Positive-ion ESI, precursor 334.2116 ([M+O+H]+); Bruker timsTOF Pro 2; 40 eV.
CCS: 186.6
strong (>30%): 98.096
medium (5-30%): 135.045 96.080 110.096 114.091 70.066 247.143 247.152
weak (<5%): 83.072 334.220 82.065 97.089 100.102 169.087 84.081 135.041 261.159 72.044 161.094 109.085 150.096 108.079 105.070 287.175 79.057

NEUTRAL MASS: 317.2103
FORMULA: C18H27N3O2
FRAGMENTS: 135.045 C8H7O2+; 98.096 C6H12N+; 96.080 C6H10N+
DIAGNOSTIC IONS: 70.066 = pyrrolinium (proline/pyrrolidine immonium)
NAME: 3-(hydroxymethyl)-N-[1-(1-methylpiperidin-4-yl)pyrrolidin-3-yl]benzamide
SMILES: C1CC(NC(=O)c2cccc(CO)c2)CN1C1CCN(C)CC1
